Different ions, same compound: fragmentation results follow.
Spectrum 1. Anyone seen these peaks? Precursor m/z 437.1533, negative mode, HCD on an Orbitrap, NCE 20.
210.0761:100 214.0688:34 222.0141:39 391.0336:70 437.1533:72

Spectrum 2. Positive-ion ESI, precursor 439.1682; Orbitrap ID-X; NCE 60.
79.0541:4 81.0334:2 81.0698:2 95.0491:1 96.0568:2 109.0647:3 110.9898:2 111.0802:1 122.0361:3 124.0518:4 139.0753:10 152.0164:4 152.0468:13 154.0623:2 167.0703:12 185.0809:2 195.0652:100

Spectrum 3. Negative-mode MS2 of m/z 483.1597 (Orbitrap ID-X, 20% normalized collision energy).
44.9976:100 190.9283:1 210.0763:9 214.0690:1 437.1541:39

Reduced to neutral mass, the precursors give 438.1606 from 437.1533 as [M-H]-, 438.1609 from 439.1682 as [M+H]+, 438.1615 from 483.1597 as [M+HCOO]-.
FORMULA	C24H26N2O4S
FRAGMENTS	from the [M+H]+ precursor, 195.0652 C10H11O4+, 167.0703 C9H11O3+, 152.0468 C8H8O3+, 139.0753 C8H11O2+, 79.0541 C6H7+
SMILES	c1csc(C(CNC(=O)c2cc(OC)c(OC)c(OC)c2)N2CCc3ccccc32)c1
